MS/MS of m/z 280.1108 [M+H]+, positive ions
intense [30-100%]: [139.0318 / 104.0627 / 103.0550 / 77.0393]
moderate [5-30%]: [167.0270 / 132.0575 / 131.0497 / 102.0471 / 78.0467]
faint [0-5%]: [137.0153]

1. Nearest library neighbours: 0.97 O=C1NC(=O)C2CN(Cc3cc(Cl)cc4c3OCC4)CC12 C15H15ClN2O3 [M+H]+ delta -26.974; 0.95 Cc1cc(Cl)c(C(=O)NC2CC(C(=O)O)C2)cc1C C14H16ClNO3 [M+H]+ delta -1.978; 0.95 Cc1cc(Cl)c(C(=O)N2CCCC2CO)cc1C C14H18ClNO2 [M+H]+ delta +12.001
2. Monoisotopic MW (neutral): 279.1026
3. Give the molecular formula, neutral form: C15H18ClNO2
4. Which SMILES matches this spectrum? O=C(CC1CCC1)NCc1cc(Cl)cc2c1OCC2
5. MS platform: Bruker timsTOF Pro 2
6. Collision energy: 60 eV
